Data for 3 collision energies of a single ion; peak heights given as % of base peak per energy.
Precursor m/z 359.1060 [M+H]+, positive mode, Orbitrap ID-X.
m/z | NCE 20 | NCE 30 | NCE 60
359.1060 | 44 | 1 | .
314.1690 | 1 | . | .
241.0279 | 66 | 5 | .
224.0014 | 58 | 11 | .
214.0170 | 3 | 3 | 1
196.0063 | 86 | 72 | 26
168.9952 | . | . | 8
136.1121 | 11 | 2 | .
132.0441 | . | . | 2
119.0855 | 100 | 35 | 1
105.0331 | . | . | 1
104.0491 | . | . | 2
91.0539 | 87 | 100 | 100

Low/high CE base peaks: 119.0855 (C9H11+) / 91.0539 (C7H7+).
Formula	C18H18N2O4S
Smiles	CC(Cc1ccccc1)NC(=O)CN1C(=O)c2ccccc2S1(=O)=O
Name	2-(1,1-dioxido-3-oxo-1,2-benzisothiazol-2(3H)-yl)-N-(1-methyl-2-phenylethyl)acetamide
